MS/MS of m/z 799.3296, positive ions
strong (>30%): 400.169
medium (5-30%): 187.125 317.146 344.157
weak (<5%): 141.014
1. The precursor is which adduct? [2M+H]+
2. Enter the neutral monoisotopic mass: 399.1619
3. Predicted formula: C19H19F2N7O
4. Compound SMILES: O=C(NCC12CCCC1CN(c1ccc3nnnn3n1)C2)c1c(F)cccc1F
5. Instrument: Bruker timsTOF Pro 2
6. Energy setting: 20/40/60 eV combined
7. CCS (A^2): 273.1
